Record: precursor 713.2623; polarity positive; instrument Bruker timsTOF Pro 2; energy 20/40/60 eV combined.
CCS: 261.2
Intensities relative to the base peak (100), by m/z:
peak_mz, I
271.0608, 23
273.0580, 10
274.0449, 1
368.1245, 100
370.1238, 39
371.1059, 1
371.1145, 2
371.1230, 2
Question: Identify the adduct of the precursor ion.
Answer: [2M+Na]+
Question: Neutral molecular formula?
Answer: C17H20ClN5O
Question: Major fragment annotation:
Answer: 368.1245 C17H20ClN5NaO+; 271.0608 C13H13ClN2NaO+
Question: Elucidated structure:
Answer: Cn1cnnc1CC1(O)CCCN(Cc2ccc(Cl)cc2C#N)C1
